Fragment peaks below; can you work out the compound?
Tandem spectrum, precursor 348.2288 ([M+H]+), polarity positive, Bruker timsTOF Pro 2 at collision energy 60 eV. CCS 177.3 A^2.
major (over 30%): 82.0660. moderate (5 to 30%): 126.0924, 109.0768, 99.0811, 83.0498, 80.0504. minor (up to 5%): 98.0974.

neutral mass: 347.2209
precursor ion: C19H30N3O3+
formula: C19H29N3O3
rdbe: 7
smiles: COC1(c2noc(CC3CCN(C(=O)C4CCC4)CC3)n2)CCCC1
